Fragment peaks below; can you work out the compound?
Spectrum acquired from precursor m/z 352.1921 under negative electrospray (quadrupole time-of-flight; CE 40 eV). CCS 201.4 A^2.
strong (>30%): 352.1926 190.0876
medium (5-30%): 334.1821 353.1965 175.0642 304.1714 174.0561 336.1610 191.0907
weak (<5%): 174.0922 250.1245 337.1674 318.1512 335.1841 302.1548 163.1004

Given [M-H]-, one obtains M = 352.1921 + 1.0073 = 353.1994 Da.
Searched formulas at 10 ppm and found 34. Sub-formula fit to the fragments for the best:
C22H27NO3 +0.8 ppm, 85%
C16H28N5O2P +3.7 ppm, 74%
C15H24FN7O2 +5.2 ppm, 70%
Chosen: C22H27NO3. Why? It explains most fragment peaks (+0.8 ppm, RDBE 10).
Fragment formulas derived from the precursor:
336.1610 C21H22NO3-, loss of CH4
334.1821 C22H24NO2-, loss of water (H2O)
304.1714 C21H22NO-, loss of CH4O2
190.0876 C11H12NO2-, loss of C11H14O
175.0642 C10H9NO2-, loss of C12H17O
174.0922 C11H12NO-, loss of C11H14O2
174.0561 C10H8NO2-, loss of C12H18O
Fragment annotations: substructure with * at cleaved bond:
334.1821 *c1ccc(C(C)(C)C)cc1NC(=O)c1cccc(C2CCCOC2)c1
190.0876 *C(=O)Nc1cc(C(C)(C)C)ccc1O
174.0922 *C(=O)Nc1cc(C(C)(C)C)ccc1*
Record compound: N-(5-tert-butyl-2-hydroxyphenyl)-3-(oxan-3-yl)benzamide [C22H27NO3] c1(O)ccc(C(C)(C)C)cc1NC(=O)c1cccc(C2CCCOC2)c1
